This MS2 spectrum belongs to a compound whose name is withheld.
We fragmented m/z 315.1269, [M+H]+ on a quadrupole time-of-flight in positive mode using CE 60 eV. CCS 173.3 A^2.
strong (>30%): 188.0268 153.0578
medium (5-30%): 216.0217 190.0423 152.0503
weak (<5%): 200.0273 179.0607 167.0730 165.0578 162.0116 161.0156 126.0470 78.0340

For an [M+H]+ ion, the uncharged species has mass 315.1269 - 1.0073 = 314.1196 Da.
Mass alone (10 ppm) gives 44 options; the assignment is C18H19ClN2O, error +3.3 ppm, RDBE 10.
Fragment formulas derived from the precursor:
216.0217 C12H7ClNO+, loss of C6H13N
190.0423 C11H9ClN+, loss of C7H11NO
188.0268 C11H7ClN+, loss of C7H13NO
153.0578 C11H7N+, loss of C7H13ClNO
152.0503 C11H6N+, loss of C7H14ClNO
Match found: C18H19ClN2O / CC1CCCCN1C(=O)c1cc(-c2ccccn2)ccc1Cl
